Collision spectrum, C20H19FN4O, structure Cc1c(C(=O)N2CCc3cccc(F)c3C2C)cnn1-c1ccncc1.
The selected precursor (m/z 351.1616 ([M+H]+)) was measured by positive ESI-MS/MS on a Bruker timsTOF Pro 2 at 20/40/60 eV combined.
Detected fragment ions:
+++ 30-100% at m/z 351.163 [C20H20FN4O+].
++ 5-30% at m/z 119.059 131.062 145.040 [C8H5N2O+] 150.072 [C9H9FN+] 159.077 186.067 [C10H8N3O+] 188.083 [C10H10N3O+].
+ 0-5% at m/z 79.043 118.053 121.040 [C6H5N2O+] 130.065 [C9H8N+] 158.071 [C9H8N3+] 215.094 [C11H11N4O+].
CCS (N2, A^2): 191.4
